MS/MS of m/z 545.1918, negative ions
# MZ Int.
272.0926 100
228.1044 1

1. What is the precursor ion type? [2M-H]-
2. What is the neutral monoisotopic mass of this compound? 273.1001
3. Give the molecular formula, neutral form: C15H15NO4
4. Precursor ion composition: C30H29N2O8-
5. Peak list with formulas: 272.0926 C15H14NO4-
6. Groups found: carboxylic acid, amide, benzene ring, pyrrolidine, furan
7. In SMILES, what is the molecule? Cc1c(C(=O)N2CCC(C(=O)O)C2)oc2ccccc12
8. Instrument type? Bruker timsTOF Pro 2
9. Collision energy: 20 eV
10. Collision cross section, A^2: 224.2
